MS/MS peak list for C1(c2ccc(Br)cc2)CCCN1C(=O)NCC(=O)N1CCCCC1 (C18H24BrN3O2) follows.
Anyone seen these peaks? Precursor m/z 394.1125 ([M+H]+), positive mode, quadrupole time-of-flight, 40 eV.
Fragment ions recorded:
(86.097,47) [C5H12N+]
(101.035,11) [C3H5N2O2+]
(112.076,6) [C6H10NO+]
(113.035,5) [C4H5N2O2+]
(129.070,45) [C10H9+]
(130.078,100) [C10H10+]
(143.118,13) [C7H15N2O+]
(169.098,67) [C8H13N2O2+]
(208.996,51) [C10H10Br+]
(226.023,5) [C10H13BrN+]
(252.002,85) [C11H11BrNO+]
